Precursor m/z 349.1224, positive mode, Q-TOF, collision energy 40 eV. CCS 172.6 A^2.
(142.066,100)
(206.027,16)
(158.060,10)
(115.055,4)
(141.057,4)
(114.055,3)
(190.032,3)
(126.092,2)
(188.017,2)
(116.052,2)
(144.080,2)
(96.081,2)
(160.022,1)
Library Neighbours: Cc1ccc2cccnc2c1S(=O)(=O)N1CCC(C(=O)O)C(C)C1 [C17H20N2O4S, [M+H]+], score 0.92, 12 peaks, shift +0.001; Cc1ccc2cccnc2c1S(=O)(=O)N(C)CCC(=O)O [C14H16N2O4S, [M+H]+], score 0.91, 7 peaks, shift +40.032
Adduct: [M+H]+
Neutral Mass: 348.1144
Formula: C17H20N2O4S
Fragments: 206.027 C10H8NO2S+; 142.066 C10H8N+; 114.055 C5H8NO2+
Smiles: CCC1C(C(=O)O)CCN1S(=O)(=O)c1c(C)ccc2cccnc12
